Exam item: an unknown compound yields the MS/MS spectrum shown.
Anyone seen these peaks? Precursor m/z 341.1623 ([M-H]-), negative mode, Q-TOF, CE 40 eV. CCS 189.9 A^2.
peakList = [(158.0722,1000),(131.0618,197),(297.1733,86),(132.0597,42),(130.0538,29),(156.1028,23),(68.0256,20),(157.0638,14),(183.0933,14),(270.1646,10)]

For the [M-H]- case the neutral comes to 341.1623 + 1.0073 = 342.1696 Da.
Candidates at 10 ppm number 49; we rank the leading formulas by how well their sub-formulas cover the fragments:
C11H19FN10O2 +5.6 ppm, 100%
C18H22N4O3 +1.1 ppm, 99%
C15H23FN4O4 -2.2 ppm, 99%
C16H27N2O4P -3.7 ppm, 99%
C12H23N8O2P +4.1 ppm, 99%
Candidate C18H22N4O3 preferred (+1.1 ppm, RDBE 10); candidates such as C11H19FN10O2 achieve the same coverage only with more heteroatom kinds.
Can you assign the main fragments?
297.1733 C17H21N4O-, loss of carbon dioxide (CO2)
158.0722 C9H8N3-, loss of C9H13NO3
Candidate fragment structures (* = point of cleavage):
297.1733 *CCC1CCCCN1C(=O)c1ccc(-n2cncn2)cc1C
158.0722 *c1ccc(-n2cncn2)cc1C
Taken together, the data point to 3-{1-[2-methyl-4-(1H-1,2,4-triazol-1-yl)benzoyl]piperidin-2-yl}propanoic acid (C18H22N4O3; Cc1cc(-n2cncn2)ccc1C(=O)N1CCCCC1CCC(=O)O).
